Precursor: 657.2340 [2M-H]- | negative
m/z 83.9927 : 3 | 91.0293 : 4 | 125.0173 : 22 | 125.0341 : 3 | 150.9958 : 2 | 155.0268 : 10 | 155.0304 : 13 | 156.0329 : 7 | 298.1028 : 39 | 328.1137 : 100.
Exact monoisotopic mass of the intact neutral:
329.1198
Suggest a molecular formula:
C17H19N3O2S
Propose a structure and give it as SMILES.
c1ccccc1C(NC(=O)Nc1nc2c(s1)COCC2)C1CC1
Instrument:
Bruker timsTOF Pro 2
Energy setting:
20/40/60 eV combined
Collision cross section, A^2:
255.8
